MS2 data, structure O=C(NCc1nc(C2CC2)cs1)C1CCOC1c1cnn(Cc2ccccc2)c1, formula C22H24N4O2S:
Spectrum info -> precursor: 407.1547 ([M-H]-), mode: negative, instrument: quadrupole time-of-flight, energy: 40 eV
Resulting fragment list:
+++ [> 30 %]: 124.0231 | ++ [5–30 %]: 73.0116 / 78.0339 / 90.0348 / 197.1095 | + [≤ 5 %]: 90.0380 / 167.0614 / 219.0583
Collision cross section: 204.6
